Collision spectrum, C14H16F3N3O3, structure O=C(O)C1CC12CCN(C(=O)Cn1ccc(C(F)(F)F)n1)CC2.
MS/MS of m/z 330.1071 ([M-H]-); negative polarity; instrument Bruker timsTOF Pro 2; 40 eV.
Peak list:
68.9959 8 CF3-
89.0141 4 C5HN2-
109.0207 6 C5H2FN2-
129.0269 100 C5H3F2N2-
135.0178 18 C4H2F3N2-
147.0174 14 C5H2F3N2-
149.0330 7 C5H4F3N2-
154.0876 86 C8H12NO2-
175.0126 19 C6H2F3N2O-
266.1097 3 C13H14F2N3O-
